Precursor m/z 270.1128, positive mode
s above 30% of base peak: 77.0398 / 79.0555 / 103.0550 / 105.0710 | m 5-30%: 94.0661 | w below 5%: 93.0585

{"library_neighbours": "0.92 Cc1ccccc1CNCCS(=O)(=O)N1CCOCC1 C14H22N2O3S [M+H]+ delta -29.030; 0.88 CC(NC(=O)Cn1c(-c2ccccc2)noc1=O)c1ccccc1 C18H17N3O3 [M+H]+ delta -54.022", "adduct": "[M+H]+", "candidate_formulas": "C7H17FN5O3P (+0.8 ppm), C16H15NO3 (+1.2 ppm), C13H16FNO4 (-3.0 ppm); 21 CHNOPSFCl formulas within 10 ppm", "formula": "C16H15NO3", "rdbe": "10", "smiles": "O=C(O)c1ccc(NC(=O)Cc2ccc(C)cc2)cc1", "instrument": "Bruker timsTOF Pro 2", "collision_energy": "60 eV", "ccs": "168.2"}
